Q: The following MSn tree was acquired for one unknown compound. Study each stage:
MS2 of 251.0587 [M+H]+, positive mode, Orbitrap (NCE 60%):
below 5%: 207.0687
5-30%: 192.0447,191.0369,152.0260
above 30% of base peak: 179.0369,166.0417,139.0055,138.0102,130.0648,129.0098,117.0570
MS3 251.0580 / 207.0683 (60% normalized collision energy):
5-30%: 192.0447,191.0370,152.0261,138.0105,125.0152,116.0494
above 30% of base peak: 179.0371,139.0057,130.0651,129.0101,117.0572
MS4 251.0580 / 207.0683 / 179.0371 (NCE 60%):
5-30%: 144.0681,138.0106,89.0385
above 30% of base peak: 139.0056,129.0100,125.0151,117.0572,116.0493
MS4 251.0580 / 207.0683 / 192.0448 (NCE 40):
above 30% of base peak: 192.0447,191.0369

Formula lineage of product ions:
C12H12ClN2O2+, minus CO2 gives C11H12ClN2+, minus C2H4 gives C9H8ClN2+
C12H12ClN2O2+, minus CO2 gives C11H12ClN2+, minus CH3 gives C10H9ClN2+
{"formula": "C12H11ClN2O2", "smiles": "CCc1c(C(=O)O)cnn1-c1ccc(Cl)cc1"}
